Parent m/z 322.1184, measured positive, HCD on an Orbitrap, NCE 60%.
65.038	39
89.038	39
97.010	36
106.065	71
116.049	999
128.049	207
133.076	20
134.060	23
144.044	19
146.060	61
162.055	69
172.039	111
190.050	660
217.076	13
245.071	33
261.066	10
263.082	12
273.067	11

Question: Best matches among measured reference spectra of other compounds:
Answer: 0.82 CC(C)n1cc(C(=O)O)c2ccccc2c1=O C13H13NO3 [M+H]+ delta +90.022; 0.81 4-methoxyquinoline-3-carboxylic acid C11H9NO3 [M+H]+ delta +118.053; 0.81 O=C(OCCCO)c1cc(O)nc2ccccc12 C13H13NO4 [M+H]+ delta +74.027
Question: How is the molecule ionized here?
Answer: [M+H]+
Question: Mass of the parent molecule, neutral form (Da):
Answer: 321.1113
Question: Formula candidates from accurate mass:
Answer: C18H15N3O3 (-0.7 ppm), C8H21F2N5O2S2 (+2.0 ppm), C11H21ClN5O2P (-3.2 ppm); 24 CHNOPSFCl formulas within 5 ppm
Question: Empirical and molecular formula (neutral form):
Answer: C18H15N3O3
Question: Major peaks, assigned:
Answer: 172.039 C10H6NO2+; 162.055 C9H8NO2+; 128.049 C9H6N+; 116.049 C8H6N+; 106.065 C7H8N+
Question: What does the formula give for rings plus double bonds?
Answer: 13
Question: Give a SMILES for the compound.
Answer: CNC(=O)c1cccc(NC(=O)c2cc3ccccc3[nH]c2=O)c1
